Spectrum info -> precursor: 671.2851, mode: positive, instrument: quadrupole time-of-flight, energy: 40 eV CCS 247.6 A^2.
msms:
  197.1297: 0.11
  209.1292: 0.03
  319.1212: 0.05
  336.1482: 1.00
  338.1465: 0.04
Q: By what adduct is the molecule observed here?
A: [2M+H]+
Q: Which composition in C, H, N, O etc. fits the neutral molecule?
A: C17H22ClN3O2
Q: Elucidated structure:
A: c1cccc(N2CC(C(=O)N3CCCC(CN)C3)CC2=O)c1Cl
